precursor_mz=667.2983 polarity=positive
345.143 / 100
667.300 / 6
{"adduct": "[2M+Na]+", "formula": "C17H18N6O", "instrument": "Bruker timsTOF Pro 2", "collision_energy": "20/40/60 eV combined", "ccs": "281.2"}
